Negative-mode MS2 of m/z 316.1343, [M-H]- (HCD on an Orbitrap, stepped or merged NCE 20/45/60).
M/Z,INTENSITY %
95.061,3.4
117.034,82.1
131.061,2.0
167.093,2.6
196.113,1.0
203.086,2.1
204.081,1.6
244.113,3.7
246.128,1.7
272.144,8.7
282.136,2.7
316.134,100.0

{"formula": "C21H19NO2", "smiles": "c1(O)c2c(n(-c3ccccc3)c(=O)c1-c1ccccc1)CCCC2"}
